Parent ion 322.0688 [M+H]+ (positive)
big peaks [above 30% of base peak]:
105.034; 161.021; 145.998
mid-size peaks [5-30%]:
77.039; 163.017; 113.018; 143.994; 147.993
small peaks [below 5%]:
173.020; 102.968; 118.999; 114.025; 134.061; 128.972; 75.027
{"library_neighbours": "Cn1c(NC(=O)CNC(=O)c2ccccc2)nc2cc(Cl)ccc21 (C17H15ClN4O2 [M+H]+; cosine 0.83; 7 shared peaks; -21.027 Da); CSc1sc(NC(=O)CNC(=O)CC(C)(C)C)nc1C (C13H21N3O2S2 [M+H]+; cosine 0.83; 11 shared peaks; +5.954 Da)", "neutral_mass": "321.0606", "candidate_formulas": "C14H15N3O2S2 (+3.0 ppm), C10H21ClFNO3S2 (-6.3 ppm), C8H15ClF3N5OS (-7.1 ppm); 78 CHNOPSFCl formulas within 10 ppm", "formula": "C14H15N3O2S2", "fragments": "161.021 C5H9N2S2+; 145.998 C4H6N2S2+; 113.018 C4H5N2S+; 105.034 C7H5O+; 77.039 C6H5+", "diagnostic_ions": "105.034 = benzoyl, 77.039 = phenyl", "smiles": "CSc1sc(NC(=O)CNC(=O)c2ccccc2)nc1C", "instrument": "Bruker timsTOF Pro 2", "collision_energy": "40 eV", "ccs": "176.6"}
